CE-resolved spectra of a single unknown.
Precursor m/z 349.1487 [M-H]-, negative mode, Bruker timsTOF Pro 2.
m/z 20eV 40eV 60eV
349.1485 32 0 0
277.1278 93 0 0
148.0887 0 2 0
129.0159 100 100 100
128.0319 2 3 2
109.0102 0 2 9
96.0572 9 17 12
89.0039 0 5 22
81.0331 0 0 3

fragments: 277.1278 C14H15F2N4-; 129.0159 C6H3F2O-; 96.0572 C4H6N3-
formula: C17H20F2N4O2
smiles: CCc1nc2n(n1)CCCC2NC(=O)C(C)Oc1ccc(F)c(F)c1
